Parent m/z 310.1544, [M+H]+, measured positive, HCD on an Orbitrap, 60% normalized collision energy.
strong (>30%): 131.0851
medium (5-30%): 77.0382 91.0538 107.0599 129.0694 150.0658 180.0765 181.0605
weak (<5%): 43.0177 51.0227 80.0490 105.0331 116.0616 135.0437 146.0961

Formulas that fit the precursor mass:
C10H23N5O4S (+0.2 ppm), C18H19N3O2 (-2.0 ppm), C10H21ClFN7O (-2.9 ppm), C11H24FN5S2 (+4.6 ppm), C13H22F3N3S (-4.9 ppm); 13 CHNOPSFCl formulas within 5 ppm
Which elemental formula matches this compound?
C18H19N3O2
Structural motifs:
amide; benzene ring
What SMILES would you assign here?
O=C(NC1CCCc2ccccc21)c1cc2c(nn1)CCOC2
